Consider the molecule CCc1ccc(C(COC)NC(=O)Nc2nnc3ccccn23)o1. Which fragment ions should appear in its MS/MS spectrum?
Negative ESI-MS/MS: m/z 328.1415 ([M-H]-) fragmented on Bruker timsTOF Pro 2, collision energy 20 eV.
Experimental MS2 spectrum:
strong (>30%): 133.052 [C6H5N4-]
medium (5-30%): 159.031 [C7H3N4O-] 296.116 [C15H14N5O2-]
weak (<5%): 328.144 [C16H18N5O3-]
CCS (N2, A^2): 186.9
